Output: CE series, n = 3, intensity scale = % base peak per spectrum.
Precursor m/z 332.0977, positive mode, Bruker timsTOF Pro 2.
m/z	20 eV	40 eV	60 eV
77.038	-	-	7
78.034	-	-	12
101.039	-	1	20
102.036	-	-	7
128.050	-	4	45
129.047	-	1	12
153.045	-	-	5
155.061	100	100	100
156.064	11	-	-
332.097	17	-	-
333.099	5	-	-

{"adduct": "[M+H]+", "formula": "C18H13N5S", "smiles": "N#Cc1c(CSc2nnc(-c3ccccc3)[nH]2)cn2ccccc12"}
